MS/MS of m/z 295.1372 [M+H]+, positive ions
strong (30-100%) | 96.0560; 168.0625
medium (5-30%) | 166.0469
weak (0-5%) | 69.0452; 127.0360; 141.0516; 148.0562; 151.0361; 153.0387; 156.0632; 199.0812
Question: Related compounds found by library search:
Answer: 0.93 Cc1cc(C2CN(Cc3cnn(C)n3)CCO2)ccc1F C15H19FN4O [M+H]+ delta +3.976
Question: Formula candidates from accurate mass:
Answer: C14H16F2N4O (+2.4 ppm), C17H15FN4 (+6.3 ppm), C9H16F6N4 (+6.8 ppm); 26 CHNOPSFCl formulas within 10 ppm
Question: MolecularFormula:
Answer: C14H16F2N4O
Question: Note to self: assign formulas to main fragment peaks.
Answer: 168.0625 C9H8F2N+, 166.0469 C9H6F2N+, 96.0560 C4H6N3+
Question: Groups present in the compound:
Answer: tertiary amine, benzene ring, morpholine, aryl fluoride
Question: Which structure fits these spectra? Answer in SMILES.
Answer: Cn1ncc(CN2CCOC(c3ccc(F)cc3F)C2)n1
Question: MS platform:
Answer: Bruker timsTOF Pro 2
Question: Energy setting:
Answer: 40 eV
Question: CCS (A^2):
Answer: 165.7
